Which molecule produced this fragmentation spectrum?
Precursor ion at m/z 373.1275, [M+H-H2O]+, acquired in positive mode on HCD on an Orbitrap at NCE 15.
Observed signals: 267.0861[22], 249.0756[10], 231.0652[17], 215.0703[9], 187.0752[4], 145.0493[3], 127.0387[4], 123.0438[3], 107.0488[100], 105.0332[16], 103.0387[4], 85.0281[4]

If [M+H-H2O]+ is correct, the neutral compound is 373.1275 + 17.0033 = 390.1308 Da.
Searched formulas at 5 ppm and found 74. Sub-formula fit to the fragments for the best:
C14H23N4O7P +0.9 ppm, 100%
C18H24F2O5S -1.2 ppm, 100%
C20H22O8 -1.7 ppm, 100%
Equal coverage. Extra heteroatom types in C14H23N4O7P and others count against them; C20H22O8 stands (-1.7 ppm, RDBE 10).
Fragment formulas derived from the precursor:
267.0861 C13H15O6+, loss of C7H6O
249.0756 C13H13O5+, loss of C7H8O2
231.0652 C13H11O4+, loss of C7H10O3
215.0703 C13H11O3+, loss of C7H10O4
187.0752 C12H11O2+, loss of C8H10O5
127.0387 C6H7O3+, loss of C14H14O4
107.0488 C7H7O+, loss of C13H14O6
105.0332 C7H5O+, loss of C13H16O6; benzoyl
85.0281 C4H5O2+, loss of C16H16O5
Here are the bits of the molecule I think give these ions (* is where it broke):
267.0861 *C1OC(COC(=O)c2ccccc2)C(O)C(O)C1O
107.0488 *c1ccccc1CO
105.0332 *C(=O)c1ccccc1
NPClassifier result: Shikimates and Phenylpropanoids / Phenolic acids (C6-C1)
Which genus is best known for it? Populus
So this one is Populin, C20H22O8, with SMILES O=C(OCC1OC(Oc2ccccc2CO)C(O)C(O)C1O)c1ccccc1.
